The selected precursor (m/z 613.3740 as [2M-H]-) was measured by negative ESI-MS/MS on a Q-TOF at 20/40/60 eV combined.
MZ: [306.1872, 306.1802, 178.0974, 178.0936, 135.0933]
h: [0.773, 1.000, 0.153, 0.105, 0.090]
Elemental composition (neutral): C16H25N3O3
Predicted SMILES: c1(C(=O)NCC(CC)(CC)C(=O)O)ccn(C2CCCC2)n1
Substance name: 2-{[(1-cyclopentyl-1H-pyrazol-3-yl)formamido]methyl}-2-ethylbutanoic acid
